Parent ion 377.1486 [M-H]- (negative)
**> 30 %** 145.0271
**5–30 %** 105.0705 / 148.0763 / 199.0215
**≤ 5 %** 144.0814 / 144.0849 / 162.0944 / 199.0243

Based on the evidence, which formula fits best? C20H21F3N2O2. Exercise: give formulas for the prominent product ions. 148.0763 C9H10NO-; 145.0271 C7H4F3-; 105.0705 C8H9-. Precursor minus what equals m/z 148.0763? C11H10F3NO. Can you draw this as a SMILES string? Cc1cc(C)cc(C(=O)NCC(=O)NC(C)c2cccc(C(F)(F)F)c2)c1. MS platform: Bruker timsTOF Pro 2. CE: 60 eV. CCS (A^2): 194.5.
